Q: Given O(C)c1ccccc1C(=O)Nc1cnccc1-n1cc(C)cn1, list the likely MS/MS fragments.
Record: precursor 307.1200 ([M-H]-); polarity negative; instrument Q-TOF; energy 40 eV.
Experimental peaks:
mz,intensity,formula
77.0399,2,C6H5-
81.0461,100,C4H5N2-
118.0405,3,
131.0479,7,
144.0562,29,C8H6N3-
145.0638,3,
156.0438,30,
160.0894,2,C9H10N3-
171.0657,10,C9H7N4-
172.0522,23,C9H6N3O-
184.0378,15,
199.0621,25,C10H7N4O-
218.0714,3,
218.0770,3,
220.0872,23,
232.0505,6,
233.0588,8,
236.0470,3,
248.0837,85,C15H10N3O-
249.0913,2,
CCS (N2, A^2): 171.5
